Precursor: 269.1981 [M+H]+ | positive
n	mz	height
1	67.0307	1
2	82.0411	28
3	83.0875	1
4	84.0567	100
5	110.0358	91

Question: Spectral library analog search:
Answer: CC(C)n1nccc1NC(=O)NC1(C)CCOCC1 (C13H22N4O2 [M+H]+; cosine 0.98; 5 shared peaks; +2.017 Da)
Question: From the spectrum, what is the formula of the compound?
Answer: C13H24N4O2
Question: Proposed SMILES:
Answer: CC(C)CC(CO)NC(=O)Nc1ccnn1C(C)C
Question: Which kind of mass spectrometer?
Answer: Bruker timsTOF Pro 2
Question: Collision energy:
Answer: 60 eV
